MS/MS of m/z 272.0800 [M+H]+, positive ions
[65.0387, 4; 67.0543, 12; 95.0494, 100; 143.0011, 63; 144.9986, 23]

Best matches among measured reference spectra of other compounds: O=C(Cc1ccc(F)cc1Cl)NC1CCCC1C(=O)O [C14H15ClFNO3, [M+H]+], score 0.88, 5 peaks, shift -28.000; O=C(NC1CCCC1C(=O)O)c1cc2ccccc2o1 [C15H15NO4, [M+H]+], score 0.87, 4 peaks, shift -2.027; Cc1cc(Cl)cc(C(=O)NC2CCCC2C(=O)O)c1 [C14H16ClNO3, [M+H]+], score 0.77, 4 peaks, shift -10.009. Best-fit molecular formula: C11H14ClN3O3. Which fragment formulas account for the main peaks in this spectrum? 143.0011 C5H4ClN2O+; 95.0494 C6H7O+; 67.0543 C5H7+; 65.0387 C5H5+. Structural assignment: Cn1cc(Cl)c(C(=O)NC2CCCC2C(=O)O)n1. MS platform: Bruker timsTOF Pro 2. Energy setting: 40 eV. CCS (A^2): 154.9.
